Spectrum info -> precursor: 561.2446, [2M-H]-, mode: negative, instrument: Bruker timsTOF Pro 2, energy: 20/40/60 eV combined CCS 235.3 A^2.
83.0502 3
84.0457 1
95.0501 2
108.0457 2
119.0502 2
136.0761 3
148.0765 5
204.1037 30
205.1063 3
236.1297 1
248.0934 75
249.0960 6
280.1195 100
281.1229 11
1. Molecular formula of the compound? C14H19NO5
2. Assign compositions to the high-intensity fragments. 280.1195 C14H18NO5-; 248.0934 C13H14NO4-; 204.1037 C12H14NO2-
3. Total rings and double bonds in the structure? 6
4. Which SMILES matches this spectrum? CCc1ccc(C(COC)NC(=O)C2CC2C(=O)O)o1
